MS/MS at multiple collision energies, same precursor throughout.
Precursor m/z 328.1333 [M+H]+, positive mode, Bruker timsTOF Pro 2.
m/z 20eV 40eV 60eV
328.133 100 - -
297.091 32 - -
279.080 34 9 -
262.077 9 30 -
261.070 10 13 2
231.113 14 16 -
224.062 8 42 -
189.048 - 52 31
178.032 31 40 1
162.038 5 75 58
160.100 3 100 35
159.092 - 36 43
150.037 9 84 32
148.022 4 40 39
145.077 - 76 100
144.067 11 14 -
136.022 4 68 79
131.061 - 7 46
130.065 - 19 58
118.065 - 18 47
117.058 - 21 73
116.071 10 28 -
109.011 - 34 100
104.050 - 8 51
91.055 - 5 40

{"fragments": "297.091 C13H17N2O4S+; 279.080 C13H15N2O3S+; 231.113 C13H15N2O2+; 224.062 C10H12N2O2S+; 189.048 C10H9N2S+; 178.032 C9H8NOS+; 162.038 C9H8NS+; 160.100 C10H12N2+", "formula": "C14H21N3O4S", "smiles": "N1(CC(=O)OC)CCN(c2ccccc2S(=O)(=O)NC)CC1"}
